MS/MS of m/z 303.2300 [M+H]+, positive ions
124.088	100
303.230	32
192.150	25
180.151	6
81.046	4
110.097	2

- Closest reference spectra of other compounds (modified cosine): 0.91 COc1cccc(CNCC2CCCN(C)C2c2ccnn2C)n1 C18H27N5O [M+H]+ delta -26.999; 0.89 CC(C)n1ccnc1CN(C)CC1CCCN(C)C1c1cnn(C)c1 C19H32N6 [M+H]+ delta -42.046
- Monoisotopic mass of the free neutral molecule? 302.2219
- Which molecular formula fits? C16H26N6
- Which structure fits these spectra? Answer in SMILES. [nH]1ccnc1CN(C)CC1CCCN(C)C1c1cnn(C)c1
- Instrument: Bruker timsTOF Pro 2
- Collision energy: 20 eV
- Collision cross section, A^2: 170.9
